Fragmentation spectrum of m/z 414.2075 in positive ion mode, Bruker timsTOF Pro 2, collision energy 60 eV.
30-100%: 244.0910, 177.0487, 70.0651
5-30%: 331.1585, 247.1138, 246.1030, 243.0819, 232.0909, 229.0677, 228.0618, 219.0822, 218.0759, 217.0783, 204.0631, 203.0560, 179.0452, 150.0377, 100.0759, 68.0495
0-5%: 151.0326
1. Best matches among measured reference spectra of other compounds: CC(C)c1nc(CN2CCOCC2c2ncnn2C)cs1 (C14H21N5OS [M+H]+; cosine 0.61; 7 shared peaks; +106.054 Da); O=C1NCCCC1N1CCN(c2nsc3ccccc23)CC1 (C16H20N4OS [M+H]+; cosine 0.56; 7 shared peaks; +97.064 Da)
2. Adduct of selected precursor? [M+H]+
3. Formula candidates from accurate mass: C20H27N7OS (+1.1 ppm), C14H27ClF3N9 (-6.7 ppm), C13H32N7O4PS (+6.8 ppm), C17H37ClN3O2PS (-7.4 ppm), C14H32FN7O2S2 (-9.8 ppm); 86 CHNOPSFCl formulas within 10 ppm
4. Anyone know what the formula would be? C20H27N7OS
5. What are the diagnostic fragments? 100.0759 = methylene-morpholinium; 70.0651 = pyrrolinium (proline/pyrrolidine immonium)
6. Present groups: tertiary amine; morpholine; pyrrolidine; thiophene; pyrimidine
7. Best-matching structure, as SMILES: Cc1sc2nc(CN3CCOCC3)nc(N3CCCC3c3nncn3C)c2c1C
